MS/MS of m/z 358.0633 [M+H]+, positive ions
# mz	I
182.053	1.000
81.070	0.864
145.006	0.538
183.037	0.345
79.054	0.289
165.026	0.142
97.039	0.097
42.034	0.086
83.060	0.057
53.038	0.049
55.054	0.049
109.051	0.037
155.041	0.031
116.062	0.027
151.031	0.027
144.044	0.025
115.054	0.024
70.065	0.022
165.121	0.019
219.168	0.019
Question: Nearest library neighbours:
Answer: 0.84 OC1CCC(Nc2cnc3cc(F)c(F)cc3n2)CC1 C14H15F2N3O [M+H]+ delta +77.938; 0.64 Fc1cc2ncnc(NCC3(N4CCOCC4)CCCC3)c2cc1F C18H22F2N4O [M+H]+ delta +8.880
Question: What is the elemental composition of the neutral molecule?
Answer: C14H16ClN3O4S
Question: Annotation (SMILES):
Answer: OC(=O)C(CNS(=O)(=O)c1cnn(C)c1)Cc1cccc(Cl)c1
Question: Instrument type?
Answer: Orbitrap ID-X
Question: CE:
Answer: NCE 60
